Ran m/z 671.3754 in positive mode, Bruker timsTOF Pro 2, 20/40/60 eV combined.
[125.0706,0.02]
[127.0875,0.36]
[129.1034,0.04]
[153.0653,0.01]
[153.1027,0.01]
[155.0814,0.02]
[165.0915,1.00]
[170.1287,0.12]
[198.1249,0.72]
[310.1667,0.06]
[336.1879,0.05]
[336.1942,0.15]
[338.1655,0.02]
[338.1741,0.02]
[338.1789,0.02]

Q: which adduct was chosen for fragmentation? [2M+H]+. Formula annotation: C17H25N3O4. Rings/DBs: 7. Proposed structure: CCN1CCN(C(=O)NC(C)c2ccc(OC)cc2OC)CC1=O.
